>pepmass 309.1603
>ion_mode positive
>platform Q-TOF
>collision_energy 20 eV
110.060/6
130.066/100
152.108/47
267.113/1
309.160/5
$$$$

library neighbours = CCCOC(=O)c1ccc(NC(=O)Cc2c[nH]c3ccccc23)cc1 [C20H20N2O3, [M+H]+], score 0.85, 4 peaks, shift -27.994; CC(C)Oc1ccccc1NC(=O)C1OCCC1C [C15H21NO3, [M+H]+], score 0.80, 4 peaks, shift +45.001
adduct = [M+H]+
neutral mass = 308.1525
formula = C19H20N2O2
fragments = 152.108 C9H14NO+; 130.066 C9H8N+; 110.060 C6H8NO+
rdbe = 11
smiles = CCCOc1ccccc1NC(=O)Cc1c[nH]c2ccccc12
